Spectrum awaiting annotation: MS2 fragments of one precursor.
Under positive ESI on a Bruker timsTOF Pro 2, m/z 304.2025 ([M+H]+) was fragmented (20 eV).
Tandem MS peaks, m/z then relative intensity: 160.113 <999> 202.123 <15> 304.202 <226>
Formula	C17H25N3O2
Smiles	CCNC(=O)CNC(=O)CCN1c2ccccc2CCC1C
